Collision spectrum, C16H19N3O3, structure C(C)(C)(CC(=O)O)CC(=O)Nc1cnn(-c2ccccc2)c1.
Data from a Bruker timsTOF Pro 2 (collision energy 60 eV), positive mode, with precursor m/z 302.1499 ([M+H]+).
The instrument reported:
{158.0720, 21}; {133.0760, 12}; {131.0603, 10}; {116.0495, 50}; {106.0654, 72}; {104.0495, 100}; {89.0384, 15}; {83.0491, 24}; {77.0386, 51}; {73.0648, 35}; {69.0695, 14}
CCS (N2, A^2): 176.1
